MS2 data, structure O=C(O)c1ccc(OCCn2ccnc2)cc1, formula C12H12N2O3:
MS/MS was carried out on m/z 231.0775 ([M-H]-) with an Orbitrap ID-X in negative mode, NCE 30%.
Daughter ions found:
- 5-30%: 92.0263 [C6H4O-]
- 30-100%: 93.0341 [C6H5O-] 67.0297 [C3H3N2-]
